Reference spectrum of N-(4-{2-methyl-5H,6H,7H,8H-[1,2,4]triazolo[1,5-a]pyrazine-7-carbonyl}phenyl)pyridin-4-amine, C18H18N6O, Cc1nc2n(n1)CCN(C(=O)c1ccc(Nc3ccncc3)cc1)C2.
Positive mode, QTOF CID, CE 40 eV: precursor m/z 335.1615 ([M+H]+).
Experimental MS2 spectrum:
strong (>30%): 197.072 335.162
medium (5-30%): 169.077 170.085 226.099 266.130
weak (<5%): 168.069 240.125
CCS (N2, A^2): 194.6
